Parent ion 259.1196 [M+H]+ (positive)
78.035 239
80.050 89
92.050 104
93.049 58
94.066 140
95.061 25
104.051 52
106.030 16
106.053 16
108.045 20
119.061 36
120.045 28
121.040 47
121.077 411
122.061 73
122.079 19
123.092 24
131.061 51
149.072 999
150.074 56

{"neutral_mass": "258.1117", "candidate_formulas": "C8H17F3N4S (-1.1 ppm), C13H14N4O2 (+2.5 ppm), C12H19ClN2O2 (-4.6 ppm), C12H18O6 (+7.7 ppm), C10H20F2O3S (+8.5 ppm); 16 CHNOPSFCl formulas within 10 ppm", "formula": "C13H14N4O2", "rdbe": "9", "groups": "amide; pyridine", "smiles": "c1(C(=O)Nc2ncccc2O)cccnc1N(C)C", "name": "2-(dimethylamino)-N-(3-hydroxypyridin-2-yl)pyridine-3-carboxamide", "instrument": "Bruker timsTOF Pro 2", "collision_energy": "40 eV", "ccs": "155.7"}
